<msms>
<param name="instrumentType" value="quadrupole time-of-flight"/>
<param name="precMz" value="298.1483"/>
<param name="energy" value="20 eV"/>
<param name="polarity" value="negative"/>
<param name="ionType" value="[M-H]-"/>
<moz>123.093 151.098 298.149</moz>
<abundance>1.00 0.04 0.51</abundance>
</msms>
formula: C13H19F2N5O
fragments: 151.098 C7H11N4-
smiles: O=C(NCCC1CC1(F)F)c1cnnn1C1CCNCC1
